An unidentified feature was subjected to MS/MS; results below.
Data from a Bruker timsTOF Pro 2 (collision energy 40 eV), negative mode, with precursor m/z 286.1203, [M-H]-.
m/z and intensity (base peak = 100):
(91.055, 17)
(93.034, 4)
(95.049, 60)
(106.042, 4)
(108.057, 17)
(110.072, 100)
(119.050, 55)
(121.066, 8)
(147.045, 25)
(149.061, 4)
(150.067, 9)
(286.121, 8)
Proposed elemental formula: C15H17N3O3. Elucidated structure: Cc1cc(NC(=O)CCc2ccc3c(c2)OCO3)n(C)n1.
